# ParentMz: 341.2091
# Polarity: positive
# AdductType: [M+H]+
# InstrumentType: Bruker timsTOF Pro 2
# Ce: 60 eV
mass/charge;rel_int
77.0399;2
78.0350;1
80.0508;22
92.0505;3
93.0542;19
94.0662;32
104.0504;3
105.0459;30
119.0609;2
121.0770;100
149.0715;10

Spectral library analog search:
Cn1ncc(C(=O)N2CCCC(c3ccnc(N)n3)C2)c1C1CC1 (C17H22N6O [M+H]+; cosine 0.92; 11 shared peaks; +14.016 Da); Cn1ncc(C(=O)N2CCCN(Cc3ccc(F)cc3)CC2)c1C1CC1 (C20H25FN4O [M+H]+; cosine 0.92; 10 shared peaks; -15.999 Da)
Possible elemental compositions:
C15H25FN6O2 (-1.4 ppm), C18H24N6O (+2.0 ppm), C15H28N6OS (-8.0 ppm); 34 CHNOPSFCl formulas within 10 ppm
Molecular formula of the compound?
C18H24N6O
Annotate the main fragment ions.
149.0715 C8H9N2O+; 121.0770 C7H9N2+; 105.0459 C6H5N2+; 94.0662 C6H8N+; 80.0508 C5H6N+
SMILES:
Cc1ccc(N2CCCN(C(=O)c3cnn(C)c3C3CC3)CC2)nn1
Proper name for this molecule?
1-(5-cyclopropyl-1-methyl-1H-pyrazole-4-carbonyl)-4-(6-methylpyridazin-3-yl)-1,4-diazepane
